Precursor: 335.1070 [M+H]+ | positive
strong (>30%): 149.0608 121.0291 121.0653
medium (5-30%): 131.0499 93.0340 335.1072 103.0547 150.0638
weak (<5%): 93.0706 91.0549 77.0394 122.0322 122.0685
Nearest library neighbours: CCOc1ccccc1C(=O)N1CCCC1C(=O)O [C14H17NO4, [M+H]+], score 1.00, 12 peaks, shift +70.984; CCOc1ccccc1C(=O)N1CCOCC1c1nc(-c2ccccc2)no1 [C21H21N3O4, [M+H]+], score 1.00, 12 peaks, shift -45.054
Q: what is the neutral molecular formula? C16H18N2O4S
What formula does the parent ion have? C16H19N2O4S+
Peak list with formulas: 149.0608 C9H9O2+; 121.0653 C8H9O+; 121.0291 C7H5O2+
Suggested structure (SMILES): O(CC)C(=O)c1csc(CNC(=O)c2ccccc2OCC)n1
Which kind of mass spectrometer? Bruker timsTOF Pro 2
Energy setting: 20/40/60 eV combined
Collision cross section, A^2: 178.9
